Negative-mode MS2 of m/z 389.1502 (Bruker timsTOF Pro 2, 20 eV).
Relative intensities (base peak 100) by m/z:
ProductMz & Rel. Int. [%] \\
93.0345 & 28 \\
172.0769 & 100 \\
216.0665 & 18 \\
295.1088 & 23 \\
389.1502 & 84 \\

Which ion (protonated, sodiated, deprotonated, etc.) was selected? [M-H]-. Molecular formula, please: C23H22N2O4. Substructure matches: amide; lactam; benzene ring; furan. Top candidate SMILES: CC(NC(=O)c1occc1COc1ccccc1)c1ccc2c(c1)CC(=O)N2C.
